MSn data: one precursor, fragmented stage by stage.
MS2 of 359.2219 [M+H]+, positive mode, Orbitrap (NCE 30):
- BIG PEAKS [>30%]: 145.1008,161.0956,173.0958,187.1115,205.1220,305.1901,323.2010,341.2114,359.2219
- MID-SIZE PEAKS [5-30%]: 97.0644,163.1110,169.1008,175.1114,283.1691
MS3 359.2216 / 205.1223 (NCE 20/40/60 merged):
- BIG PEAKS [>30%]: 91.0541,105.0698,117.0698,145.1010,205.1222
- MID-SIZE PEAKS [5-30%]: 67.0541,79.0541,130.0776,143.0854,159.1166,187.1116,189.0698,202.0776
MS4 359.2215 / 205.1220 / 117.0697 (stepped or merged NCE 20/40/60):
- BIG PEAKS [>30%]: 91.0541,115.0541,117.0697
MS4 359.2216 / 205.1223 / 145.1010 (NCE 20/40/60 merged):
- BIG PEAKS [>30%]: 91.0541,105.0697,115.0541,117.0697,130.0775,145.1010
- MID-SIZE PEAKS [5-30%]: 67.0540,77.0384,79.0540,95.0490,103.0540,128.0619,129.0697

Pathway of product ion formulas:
C22H31O4+, minus C9H14O2 gives C13H17O2+, minus C4H8O2 gives C9H9+
C22H31O4+, minus C9H14O2 gives C13H17O2+, minus C2H4O2 gives C11H13+
- Formula: C22H30O4
- Library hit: Canrenoic acid
- Best-matching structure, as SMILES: CC12CCC(=O)C=C1C=CC1C2CCC2(C)C1CCC2(O)CCC(=O)O
